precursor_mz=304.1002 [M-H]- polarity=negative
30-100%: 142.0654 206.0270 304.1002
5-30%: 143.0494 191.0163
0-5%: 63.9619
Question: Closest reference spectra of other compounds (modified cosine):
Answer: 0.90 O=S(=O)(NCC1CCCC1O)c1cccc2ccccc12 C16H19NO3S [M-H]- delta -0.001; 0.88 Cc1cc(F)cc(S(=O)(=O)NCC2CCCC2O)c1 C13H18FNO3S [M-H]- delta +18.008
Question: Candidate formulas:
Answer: C7H18F2N5O4P (+3.4 ppm), C16H19NO3S (-3.6 ppm), C16H16FNO4 (+3.7 ppm), C8H21ClFN5O2S (-4.5 ppm); 21 CHNOPSFCl formulas within 5 ppm
Question: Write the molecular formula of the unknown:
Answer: C16H19NO3S
Question: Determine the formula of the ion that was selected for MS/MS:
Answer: C16H18NO3S-
Question: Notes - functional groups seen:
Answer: alcohol; sulfonamide; benzene ring
Question: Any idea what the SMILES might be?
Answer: C1(O)(CNS(=O)(=O)c2ccc3ccccc3c2)CCCC1
Question: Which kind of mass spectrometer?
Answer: Orbitrap ID-X
Question: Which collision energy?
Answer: merged NCE 20/45/60
